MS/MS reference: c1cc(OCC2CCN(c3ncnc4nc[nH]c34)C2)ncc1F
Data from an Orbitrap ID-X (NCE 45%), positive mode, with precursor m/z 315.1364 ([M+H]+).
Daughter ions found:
{"Mz": [148.062, 202.109, 174.078, 136.062, 185.082, 67.054, 200.093, 315.136], "rel_int": [100, 75, 45, 6, 5, 4, 4, 3]}
